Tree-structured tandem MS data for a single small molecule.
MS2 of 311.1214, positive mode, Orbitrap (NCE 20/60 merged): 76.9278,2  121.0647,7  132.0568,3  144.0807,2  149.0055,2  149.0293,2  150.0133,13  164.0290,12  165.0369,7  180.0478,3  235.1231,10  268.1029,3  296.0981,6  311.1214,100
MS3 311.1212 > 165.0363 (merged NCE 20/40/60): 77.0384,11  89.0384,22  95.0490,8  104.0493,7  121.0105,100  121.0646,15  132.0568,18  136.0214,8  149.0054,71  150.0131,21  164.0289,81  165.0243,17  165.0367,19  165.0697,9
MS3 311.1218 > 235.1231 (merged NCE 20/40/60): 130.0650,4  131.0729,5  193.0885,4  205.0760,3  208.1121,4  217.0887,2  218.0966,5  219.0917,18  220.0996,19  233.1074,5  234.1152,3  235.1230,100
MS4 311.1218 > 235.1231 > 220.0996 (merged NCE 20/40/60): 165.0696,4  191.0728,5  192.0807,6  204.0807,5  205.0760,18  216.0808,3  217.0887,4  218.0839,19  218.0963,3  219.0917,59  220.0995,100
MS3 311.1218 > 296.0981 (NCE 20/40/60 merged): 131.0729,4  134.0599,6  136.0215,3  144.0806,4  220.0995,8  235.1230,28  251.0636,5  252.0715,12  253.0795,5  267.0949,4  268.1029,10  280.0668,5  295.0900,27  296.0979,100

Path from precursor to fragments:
C18H19N2OS+ -(CH3)-> C17H16N2OS+
Which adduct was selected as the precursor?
[M+H]+
What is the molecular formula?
C18H18N2OS
Can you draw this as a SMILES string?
c1(-c2ccc(OC)cc2)csc(Nc2cccc(C)c2C)n1
